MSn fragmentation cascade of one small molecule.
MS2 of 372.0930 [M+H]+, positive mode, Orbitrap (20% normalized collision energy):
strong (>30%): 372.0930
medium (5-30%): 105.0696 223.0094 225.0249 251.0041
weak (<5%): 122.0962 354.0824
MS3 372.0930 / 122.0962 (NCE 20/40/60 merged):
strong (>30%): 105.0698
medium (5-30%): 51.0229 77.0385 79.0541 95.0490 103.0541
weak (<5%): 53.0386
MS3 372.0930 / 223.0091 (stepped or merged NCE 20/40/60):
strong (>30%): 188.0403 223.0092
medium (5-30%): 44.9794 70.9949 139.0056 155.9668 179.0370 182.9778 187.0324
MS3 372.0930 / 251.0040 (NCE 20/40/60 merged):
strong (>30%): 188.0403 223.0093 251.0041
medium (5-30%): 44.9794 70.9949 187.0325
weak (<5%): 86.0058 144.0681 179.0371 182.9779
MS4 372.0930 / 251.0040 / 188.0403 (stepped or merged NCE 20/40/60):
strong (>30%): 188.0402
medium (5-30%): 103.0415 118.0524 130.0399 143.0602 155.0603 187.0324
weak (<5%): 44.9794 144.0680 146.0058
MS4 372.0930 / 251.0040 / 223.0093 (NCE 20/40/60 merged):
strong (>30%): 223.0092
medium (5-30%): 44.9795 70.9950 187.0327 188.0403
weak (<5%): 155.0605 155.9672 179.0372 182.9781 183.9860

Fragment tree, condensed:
C19H19ClN3OS+, minus C11H7ClN2OS gives C8H12N+
C19H19ClN3OS+, minus C9H11NO gives C10H8ClN2S+
C19H19ClN3OS+, minus C8H11N gives C11H8ClN2OS+, minus CClO gives C10H8N2S+
C19H19ClN3OS+, minus C8H11N gives C11H8ClN2OS+, minus CO gives C10H8ClN2S+
Formula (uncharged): C19H18ClN3OS
Canonical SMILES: O=C(Cc1csc(Nc2cccc(Cl)c2)n1)NCCc1ccccc1
